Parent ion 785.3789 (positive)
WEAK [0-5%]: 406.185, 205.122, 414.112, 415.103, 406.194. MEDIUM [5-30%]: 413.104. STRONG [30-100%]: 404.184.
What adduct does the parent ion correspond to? [2M+Na]+
Chemical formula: C23H27NO4
functional_groups: amide, phenol, methoxy, benzene ring
Please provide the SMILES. COc1ccc(C2(C(=O)NC3CCc4c(O)cccc43)CCCC2)cc1OC
Which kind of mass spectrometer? Bruker timsTOF Pro 2
Which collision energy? 60 eV
Collision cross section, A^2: 277.5
